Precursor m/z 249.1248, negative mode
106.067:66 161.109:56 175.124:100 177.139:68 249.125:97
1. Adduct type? [M-H]-
2. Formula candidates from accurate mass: C13H18N2O3 (+1.3 ppm), C10H19FN2O4 (-3.2 ppm), C7H19N6O2P (+5.5 ppm), C12H23ClO3 (-6.0 ppm), C13H21ClF2 (+8.4 ppm); 10 CHNOPSFCl formulas within 10 ppm
3. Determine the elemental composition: C13H18N2O3
4. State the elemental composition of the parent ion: C13H17N2O3-
5. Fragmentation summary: 177.139 C11H17N2-; 175.124 C11H15N2-; 161.109 C10H13N2-; 106.067 C7H8N-
6. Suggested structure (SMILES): CCc1ccnc(C(=O)N(CC(=O)O)C(C)C)c1
7. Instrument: Bruker timsTOF Pro 2
8. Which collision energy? 20 eV
9. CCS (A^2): 160.5
